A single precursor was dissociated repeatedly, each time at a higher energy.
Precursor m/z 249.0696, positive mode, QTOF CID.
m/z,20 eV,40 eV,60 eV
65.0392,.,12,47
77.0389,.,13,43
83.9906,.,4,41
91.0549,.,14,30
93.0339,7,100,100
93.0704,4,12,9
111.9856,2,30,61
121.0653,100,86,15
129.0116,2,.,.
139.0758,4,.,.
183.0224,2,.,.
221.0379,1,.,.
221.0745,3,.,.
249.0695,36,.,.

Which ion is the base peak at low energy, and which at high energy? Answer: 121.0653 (C8H9O+) and 93.0339 (C6H5O+), respectively.
ADDUCT: [M+H-CH3OH]+
FRAGMENTS: 121.0653 C8H9O+, 111.9856 C4H2NOS+, 93.0704 C7H9+, 93.0339 C6H5O+, 91.0549 C7H7+, 83.9906 C3H2NS+, 77.0389 C6H5+, 65.0392 C5H5+
FORMULA: C13H16N2O3S
SMILES: COC(=O)C1C2CCC(C2)C1NC(=O)c1cscn1
